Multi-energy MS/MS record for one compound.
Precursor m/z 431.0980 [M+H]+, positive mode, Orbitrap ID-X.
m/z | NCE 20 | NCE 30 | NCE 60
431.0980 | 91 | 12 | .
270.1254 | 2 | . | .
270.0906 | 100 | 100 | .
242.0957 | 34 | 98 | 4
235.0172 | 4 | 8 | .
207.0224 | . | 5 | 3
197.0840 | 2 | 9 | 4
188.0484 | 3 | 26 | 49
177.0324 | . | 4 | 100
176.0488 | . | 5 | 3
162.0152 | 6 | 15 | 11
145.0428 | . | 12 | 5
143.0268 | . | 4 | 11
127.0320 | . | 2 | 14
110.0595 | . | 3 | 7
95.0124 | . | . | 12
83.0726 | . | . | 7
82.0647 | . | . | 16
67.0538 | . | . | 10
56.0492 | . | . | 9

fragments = 270.0906 C11H16N3O3S+; 242.0957 C10H16N3O2S+; 188.0484 C6H10N3O2S+; 162.0152 C4H8N3S2+; 145.0428 C5H9N2OS+; 143.0268 C5H7N2OS+; 82.0647 C5H8N+; 67.0538 C5H7+
formula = C15H22N6O3S3
name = 1-[(1-ETHYL-1H-IMIDAZOL-4-YL)SULFONYL]-N-[5-(ETHYLSULFANYL)-1,3,4-THIADIAZOL-2-YL]PIPERIDINE-4-CARBOXAMIDE
smiles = CCSc1nnc(NC(=O)C2CCN(S(=O)(=O)c3cn(CC)cn3)CC2)s1
